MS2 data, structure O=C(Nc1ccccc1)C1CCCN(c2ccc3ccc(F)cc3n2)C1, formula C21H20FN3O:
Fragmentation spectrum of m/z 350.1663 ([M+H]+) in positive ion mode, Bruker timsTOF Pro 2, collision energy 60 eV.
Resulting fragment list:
LARGE [>30%]: 146.041 201.083. MEDIUM [5-30%]: 164.051 187.067 175.067 189.083 229.114 200.075 162.069 239.098 67.055 126.034 163.069 77.039 199.066. SMALL [<5%]: 94.065 185.064 184.056.
Ion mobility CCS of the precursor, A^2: 182.6
